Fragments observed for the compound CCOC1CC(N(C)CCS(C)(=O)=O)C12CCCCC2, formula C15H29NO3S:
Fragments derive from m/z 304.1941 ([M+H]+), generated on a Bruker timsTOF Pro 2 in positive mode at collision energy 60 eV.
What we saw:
m/z	relative abundance	annotation
67.0541	0.04	C5H7+
77.0391	1.00	C6H5+
79.0547	0.84	C6H7+
81.0704	0.13	C6H9+
91.0547	0.45	C7H7+
93.0704	0.63	C7H9+
94.0653	0.04	C6H8N+
95.0863	0.11	C7H11+
105.0705	0.03	C8H9+
108.0815	0.02	C7H10N+
121.1027	0.03	C9H13+
136.1124	0.03	C9H14N+
